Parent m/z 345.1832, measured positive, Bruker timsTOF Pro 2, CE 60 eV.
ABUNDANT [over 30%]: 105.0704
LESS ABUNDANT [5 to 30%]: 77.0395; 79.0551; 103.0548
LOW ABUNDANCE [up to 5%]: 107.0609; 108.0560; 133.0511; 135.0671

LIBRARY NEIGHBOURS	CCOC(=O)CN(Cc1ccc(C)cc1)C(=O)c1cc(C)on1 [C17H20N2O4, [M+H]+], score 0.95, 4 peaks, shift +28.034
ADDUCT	[M+H]+
NEUTRAL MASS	344.1749
CANDIDATE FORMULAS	C20H20N6 (+2.8 ppm), C12H24N8O2S (+4.7 ppm), C9H28N8O2S2 (-5.1 ppm); 50 CHNOPSFCl formulas within 10 ppm
FORMULA	C20H20N6
FRAGMENTS	107.0609 C6H7N2+; 105.0704 C8H9+; 103.0548 C8H7+; 79.0551 C6H7+; 77.0395 C6H5+
SMILES	Cc1cccc(CN(Cc2ccccn2)c2ncnc3c2ncn3C)c1
